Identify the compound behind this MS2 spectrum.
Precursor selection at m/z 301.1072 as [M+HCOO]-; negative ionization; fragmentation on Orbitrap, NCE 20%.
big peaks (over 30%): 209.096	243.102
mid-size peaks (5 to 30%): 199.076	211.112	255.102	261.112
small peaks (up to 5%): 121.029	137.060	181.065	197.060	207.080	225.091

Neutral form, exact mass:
256.1099
The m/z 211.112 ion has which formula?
C15H15O-
Detected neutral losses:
CH2O2 (formic acid from the adduct) to 255.102
What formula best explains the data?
C16H16O3
Predicted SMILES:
CC(C(=O)O)c1cccc(C(O)c2ccccc2)c1
